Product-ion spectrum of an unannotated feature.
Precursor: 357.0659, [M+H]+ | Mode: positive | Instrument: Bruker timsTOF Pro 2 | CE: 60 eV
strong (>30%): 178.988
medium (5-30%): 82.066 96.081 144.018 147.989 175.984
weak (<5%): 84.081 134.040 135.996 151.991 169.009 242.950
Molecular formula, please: C13H16ClF3N2O2S. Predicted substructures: primary amine, sulfonamide, benzene ring, piperidine, trifluoromethyl, aryl chloride. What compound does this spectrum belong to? 1-{1-[4-chloro-2-(trifluoromethyl)benzenesulfonyl]piperidin-4-yl}methanamine. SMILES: NCC1CCN(S(=O)(=O)c2ccc(Cl)cc2C(F)(F)F)CC1.
